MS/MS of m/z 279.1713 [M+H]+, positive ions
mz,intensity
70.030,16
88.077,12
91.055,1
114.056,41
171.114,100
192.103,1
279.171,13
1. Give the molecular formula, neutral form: C15H22N2O3
2. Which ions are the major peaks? 171.114 C8H15N2O2+, 114.056 C5H8NO2+, 88.077 C4H10NO+, 70.030 C3H4NO+
3. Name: N-[1-(3-methylphenoxy)propan-2-yl]morpholine-4-carboxamide
4. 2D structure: Cc1cccc(OCC(C)NC(=O)N2CCOCC2)c1
5. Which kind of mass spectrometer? Bruker timsTOF Pro 2
6. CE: 20/40/60 eV combined
